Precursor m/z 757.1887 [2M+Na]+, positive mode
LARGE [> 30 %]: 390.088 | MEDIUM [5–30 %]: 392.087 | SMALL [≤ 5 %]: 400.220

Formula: C19H17N3O3S
Precursor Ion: C38H34N6NaO6S2+
Fragments: 390.088 C19H17N3NaO3S+
Instrument: Bruker timsTOF Pro 2
Collision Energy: 20/40/60 eV combined
Ccs: 268.8
